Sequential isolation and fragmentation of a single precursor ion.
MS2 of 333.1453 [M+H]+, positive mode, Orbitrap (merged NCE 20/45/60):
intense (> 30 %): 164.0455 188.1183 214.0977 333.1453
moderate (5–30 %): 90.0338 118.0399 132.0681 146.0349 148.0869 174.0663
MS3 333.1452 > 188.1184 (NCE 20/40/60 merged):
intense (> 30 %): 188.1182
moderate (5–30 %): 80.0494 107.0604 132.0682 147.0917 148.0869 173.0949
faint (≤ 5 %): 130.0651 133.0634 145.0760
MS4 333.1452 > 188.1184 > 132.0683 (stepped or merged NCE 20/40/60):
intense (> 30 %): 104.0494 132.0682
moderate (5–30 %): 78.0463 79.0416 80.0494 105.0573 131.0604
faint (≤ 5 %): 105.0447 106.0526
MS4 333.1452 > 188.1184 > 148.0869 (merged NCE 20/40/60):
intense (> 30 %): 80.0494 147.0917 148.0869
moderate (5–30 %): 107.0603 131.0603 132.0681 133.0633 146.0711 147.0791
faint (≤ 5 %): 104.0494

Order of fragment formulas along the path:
C18H17N6O+ -(C7H3N3O)-> C11H14N3+ -(C3H4)-> C8H10N3+
1. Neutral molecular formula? C18H16N6O
2. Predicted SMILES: c12ncccc1c(C(=O)Nc1ccc(-n3nc(C)cc3C)cc1)[nH]n2
